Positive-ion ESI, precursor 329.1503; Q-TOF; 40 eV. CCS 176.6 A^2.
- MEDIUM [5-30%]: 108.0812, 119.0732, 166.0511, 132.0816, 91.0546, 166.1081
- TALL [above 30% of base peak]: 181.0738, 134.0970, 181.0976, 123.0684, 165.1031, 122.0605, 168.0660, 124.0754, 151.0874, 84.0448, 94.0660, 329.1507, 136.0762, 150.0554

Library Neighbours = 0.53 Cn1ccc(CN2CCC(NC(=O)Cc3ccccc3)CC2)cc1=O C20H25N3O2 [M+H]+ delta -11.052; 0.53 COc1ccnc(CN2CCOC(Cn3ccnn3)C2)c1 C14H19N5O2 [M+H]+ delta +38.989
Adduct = [M+H]+
Candidate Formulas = C18H20N2O4 (+2.2 ppm), C21H19F3 (-2.6 ppm), C10H24N4O6S (+4.2 ppm), C13H29ClN2OS2 (+6.2 ppm), C18H21ClN4 (-7.5 ppm); 50 CHNOPSFCl formulas within 10 ppm
Formula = C18H20N2O4
Fragments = 181.0976 C9H13N2O2+, 165.1031 C9H13N2O+, 151.0874 C8H11N2O+, 134.0970 C9H12N+, 124.0754 C7H10NO+, 123.0684 C7H9NO+, 122.0605 C7H8NO+, 84.0448 C4H6NO+
Smiles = Cc1nc(C2CC2)oc1C(=O)N(C)C(Cc1ccccc1)C(=O)O
